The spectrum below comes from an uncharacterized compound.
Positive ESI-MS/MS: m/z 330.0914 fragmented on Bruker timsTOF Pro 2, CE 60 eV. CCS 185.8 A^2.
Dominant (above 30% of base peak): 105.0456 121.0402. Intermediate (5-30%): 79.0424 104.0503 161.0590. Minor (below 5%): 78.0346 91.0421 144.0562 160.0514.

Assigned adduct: [M+H]+. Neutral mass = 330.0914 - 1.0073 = 329.0841 Da.
Accurate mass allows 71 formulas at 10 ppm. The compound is C16H15N3O3S (+2.2 ppm, 11 rings plus double bonds).
Annotated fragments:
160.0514 C8H6N3O+, loss of C8H10O2S
144.0562 C8H6N3+, loss of C8H10O3S
79.0424 C5H5N+, loss of C11H11N2O3S
Proposed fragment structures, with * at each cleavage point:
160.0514 *Nc1cc(-c2cccnc2)on1
79.0424 *c1cccnc1
Correct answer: O=S(=O)(Nc1cc(-c2cccnc2)on1)c1cc(C)ccc1C with formula C16H15N3O3S
